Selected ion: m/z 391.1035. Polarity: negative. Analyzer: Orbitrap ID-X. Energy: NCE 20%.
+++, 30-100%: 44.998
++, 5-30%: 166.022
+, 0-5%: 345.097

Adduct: [M+HCOO]-
Formula: C14H14F4N4O2
Precursor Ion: C15H15F4N4O4-
Smiles: Cn1c(C(F)(F)F)nn(CCNC(=O)Cc2ccc(F)cc2)c1=O
